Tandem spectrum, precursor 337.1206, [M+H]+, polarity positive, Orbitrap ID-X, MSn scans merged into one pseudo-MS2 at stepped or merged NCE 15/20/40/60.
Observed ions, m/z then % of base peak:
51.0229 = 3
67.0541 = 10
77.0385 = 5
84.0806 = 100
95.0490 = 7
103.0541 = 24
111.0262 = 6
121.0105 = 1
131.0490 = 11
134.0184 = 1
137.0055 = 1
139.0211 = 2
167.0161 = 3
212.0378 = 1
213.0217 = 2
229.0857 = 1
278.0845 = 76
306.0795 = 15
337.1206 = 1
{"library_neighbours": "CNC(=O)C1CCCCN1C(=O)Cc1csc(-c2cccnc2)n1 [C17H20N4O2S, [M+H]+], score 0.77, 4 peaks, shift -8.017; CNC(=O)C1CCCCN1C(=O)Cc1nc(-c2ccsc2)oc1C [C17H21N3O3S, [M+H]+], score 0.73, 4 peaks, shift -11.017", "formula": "C16H20N2O4S", "diagnostic_ions": "77.0385 = phenyl", "rdbe": "8", "groups": "amide, sulfone, benzene ring", "smiles": "C1(NC(=O)C2Cc3ccccc3S2(=O)=O)(C(=O)NC)CCCC1"}
